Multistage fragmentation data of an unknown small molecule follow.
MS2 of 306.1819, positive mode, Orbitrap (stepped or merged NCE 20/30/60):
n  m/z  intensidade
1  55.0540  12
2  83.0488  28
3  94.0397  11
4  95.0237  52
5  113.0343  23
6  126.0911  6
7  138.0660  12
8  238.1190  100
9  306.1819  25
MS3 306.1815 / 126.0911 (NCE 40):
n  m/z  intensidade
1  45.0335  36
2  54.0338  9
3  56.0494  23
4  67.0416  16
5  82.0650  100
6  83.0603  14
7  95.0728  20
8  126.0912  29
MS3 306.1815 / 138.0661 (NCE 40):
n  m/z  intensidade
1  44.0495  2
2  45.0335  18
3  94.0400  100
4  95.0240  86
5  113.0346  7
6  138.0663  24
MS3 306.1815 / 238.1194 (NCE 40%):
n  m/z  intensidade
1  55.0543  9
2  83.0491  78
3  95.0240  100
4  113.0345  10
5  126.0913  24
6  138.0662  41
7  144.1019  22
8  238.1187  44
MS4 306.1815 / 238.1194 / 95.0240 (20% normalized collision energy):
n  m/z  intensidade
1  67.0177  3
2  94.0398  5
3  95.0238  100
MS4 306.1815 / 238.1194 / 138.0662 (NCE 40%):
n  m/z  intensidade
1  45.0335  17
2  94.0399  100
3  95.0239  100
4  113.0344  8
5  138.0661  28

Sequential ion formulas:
C16H24N3O3+, minus C9H12N2O2 gives C7H12NO+
C16H24N3O3+, minus C10H16O2 gives C6H8N3O+
C16H24N3O3+, minus C5H8 gives C11H16N3O3+, minus C7H13NO2 gives C4H3N2O+
C16H24N3O3+, minus C5H8 gives C11H16N3O3+, minus C5H8O2 gives C6H8N3O+
{"adduct": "[M+H]+", "formula": "C16H23N3O3", "smiles": "C1(n2nccc2C(=O)N2CCOCC23CCOC3)CCCC1"}
